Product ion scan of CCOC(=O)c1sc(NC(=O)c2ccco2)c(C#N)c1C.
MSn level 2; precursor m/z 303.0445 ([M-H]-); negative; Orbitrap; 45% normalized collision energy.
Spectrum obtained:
57.9751(21);67.0184(4) C4H3O-;92.9976(3) C5HO2-;135.0016(8) C6H3N2S-;136.0094(43) C6H4N2S-;
137.0172(4) C6H5N2S-;159.0192(3);162.9964(13) C7H3N2OS-;201.0119(2) C10H5N2OS-;202.0198(13);
209.0381(3) C9H9N2O2S-;229.0069(4) C11H5N2O2S-;230.0147(20) C11H6N2O2S-;231.0224(100) C11H7N2O2S-;275.0124(17) C12H7N2O4S-;
303.0437(20) C14H11N2O4S-
